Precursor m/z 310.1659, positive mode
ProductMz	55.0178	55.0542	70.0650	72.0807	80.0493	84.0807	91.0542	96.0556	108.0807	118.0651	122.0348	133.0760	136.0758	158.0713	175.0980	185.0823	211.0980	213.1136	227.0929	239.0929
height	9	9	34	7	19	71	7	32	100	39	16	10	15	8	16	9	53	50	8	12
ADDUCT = [M+H]+
CANDIDATE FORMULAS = C17H19N5O (-1.1 ppm), C9H21ClFN9 (-2.0 ppm), C14H25F2NO2S (+3.9 ppm); 11 CHNOPSFCl formulas within 5 ppm
FORMULA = C17H19N5O
PRECURSOR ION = C17H20N5O+
SMILES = Cc1cccc(-c2nc3nc(CN4CCCC4)cc(=O)n3[nH]2)c1
NAME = 2-(3-METHYLPHENYL)-5-[(PYRROLIDIN-1-YL)METHYL]-4H,7H-[1,2,4]TRIAZOLO[1,5-A]PYRIMIDIN-7-ONE
INSTRUMENT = Orbitrap ID-X
COLLISION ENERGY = 60% (normalized)
